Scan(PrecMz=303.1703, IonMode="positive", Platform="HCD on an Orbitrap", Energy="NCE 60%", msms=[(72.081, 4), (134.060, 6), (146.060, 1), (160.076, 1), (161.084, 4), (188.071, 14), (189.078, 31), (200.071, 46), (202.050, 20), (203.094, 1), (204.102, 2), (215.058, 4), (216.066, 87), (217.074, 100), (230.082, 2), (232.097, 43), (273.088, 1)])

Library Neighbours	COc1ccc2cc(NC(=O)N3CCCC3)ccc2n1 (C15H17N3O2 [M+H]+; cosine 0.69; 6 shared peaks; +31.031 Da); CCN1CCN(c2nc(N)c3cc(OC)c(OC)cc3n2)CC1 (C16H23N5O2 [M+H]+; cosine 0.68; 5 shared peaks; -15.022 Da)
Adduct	[M+H]+
Neutral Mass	302.1630
Formula	C17H22N2O3
Fragments	232.097 C13H14NO3+; 217.074 C12H11NO3+; 216.066 C12H10NO3+; 200.071 C12H10NO2+; 189.078 C11H11NO2+
Smiles	COc1ccc(OC)c2c(=O)c(CN3CCCC3)c(C)[nH]c12
